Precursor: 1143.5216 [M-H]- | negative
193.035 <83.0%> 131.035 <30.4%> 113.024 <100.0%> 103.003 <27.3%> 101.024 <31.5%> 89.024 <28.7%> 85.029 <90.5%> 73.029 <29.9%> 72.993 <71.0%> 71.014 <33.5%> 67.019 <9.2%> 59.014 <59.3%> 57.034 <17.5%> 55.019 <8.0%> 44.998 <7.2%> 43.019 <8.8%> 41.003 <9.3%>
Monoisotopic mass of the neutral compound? 1144.5302. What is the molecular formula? C55H84O25. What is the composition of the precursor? C55H83O25-. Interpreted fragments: 193.035 C6H9O7-; 113.024 C5H5O3-; 85.029 C4H5O2-; 72.993 C2HO3-; 59.014 C2H3O2-. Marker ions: 113.024 = hexuronic-acid or hexose ring fragment, 59.014 = acetate or sugar cross-ring ion. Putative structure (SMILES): CC(=O)OC1C(C)OC(OC(=O)C23CCC(C)(C)CC2C2=CCC4C5(C)CC(O)C(OC6OC(C(=O)O)C(O)C(O)C6O)C(C)(C(=O)O)C5CCC4(C)C2(C)CC3)C(OC2OC(C)C(O)C(O)C2O)C1OC1OCC(O)(CO)C1O. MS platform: Orbitrap ID-X, MSn scans merged into one pseudo-MS2. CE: stepped or merged NCE 20/40/45/60.
